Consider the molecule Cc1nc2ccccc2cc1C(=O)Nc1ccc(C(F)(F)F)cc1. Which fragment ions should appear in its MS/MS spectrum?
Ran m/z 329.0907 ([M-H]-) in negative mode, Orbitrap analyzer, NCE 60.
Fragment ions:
big peaks (over 30%) at m/z 142.0655 [C10H8N-].
mid-size peaks (5 to 30%) at m/z 41.9980 [CNO-] / 160.0372 [C7H5F3N-] / 166.0102 [C8H2F2NO-] / 186.0164.
small peaks (up to 5%) at m/z 146.0040 [C8HFNO-].
